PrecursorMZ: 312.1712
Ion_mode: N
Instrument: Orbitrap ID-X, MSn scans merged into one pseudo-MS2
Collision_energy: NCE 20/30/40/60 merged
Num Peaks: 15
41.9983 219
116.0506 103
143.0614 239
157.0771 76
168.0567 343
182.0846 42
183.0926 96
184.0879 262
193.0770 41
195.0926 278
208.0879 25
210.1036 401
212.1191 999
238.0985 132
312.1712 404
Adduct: [M-H]-
Neutral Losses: C5H8O2 (a Boc group, as isobutene + CO2) to 212.1191
Formula: C18H23N3O2
Smiles: CC(C)(C)OC(=O)N1CCCC1c1ncc(-c2ccccc2)[nH]1
